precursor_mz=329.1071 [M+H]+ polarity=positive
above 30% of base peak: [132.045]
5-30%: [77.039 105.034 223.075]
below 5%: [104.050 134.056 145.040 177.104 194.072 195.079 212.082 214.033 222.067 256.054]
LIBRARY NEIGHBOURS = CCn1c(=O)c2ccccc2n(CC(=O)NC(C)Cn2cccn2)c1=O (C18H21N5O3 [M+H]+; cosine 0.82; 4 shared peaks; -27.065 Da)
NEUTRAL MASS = 328.0994
FORMULA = C16H16N4O2S
DIAGNOSTIC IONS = 105.034 = benzoyl; 77.039 = phenyl
SMILES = CN(C)C(=O)c1ccccc1NCc1nc(-c2cccs2)no1
INSTRUMENT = Bruker timsTOF Pro 2
COLLISION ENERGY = 40 eV
CCS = 172.0
